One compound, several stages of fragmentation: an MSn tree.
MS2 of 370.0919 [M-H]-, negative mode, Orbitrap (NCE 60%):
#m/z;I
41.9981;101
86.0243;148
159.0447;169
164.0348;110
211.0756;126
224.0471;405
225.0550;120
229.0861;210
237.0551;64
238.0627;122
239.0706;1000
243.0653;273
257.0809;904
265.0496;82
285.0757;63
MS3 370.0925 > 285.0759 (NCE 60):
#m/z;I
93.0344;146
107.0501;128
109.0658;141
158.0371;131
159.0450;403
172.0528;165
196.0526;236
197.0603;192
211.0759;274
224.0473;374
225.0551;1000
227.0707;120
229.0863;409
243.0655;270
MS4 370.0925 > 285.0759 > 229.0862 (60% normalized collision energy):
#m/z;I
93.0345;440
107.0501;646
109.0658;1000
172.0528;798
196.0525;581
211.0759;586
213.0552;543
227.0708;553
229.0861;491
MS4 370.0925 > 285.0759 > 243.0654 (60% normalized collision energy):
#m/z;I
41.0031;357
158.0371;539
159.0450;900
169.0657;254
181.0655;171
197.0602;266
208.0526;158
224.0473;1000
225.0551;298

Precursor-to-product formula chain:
C19H16NO7- -(C3H3NO2)-> C16H13O5- -(C2O2)-> C14H13O3-
C19H16NO7- -(C3H3NO2)-> C16H13O5- -(C2H2O)-> C14H11O4-
Neutral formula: C19H17NO7
Chemical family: Tetracyclines
Enter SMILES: NC(=O)C1=C(O)C2(O)C(=O)C3=C(O)c4c(O)cccc4CC3CC2CC1=O
Known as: Incyclinide
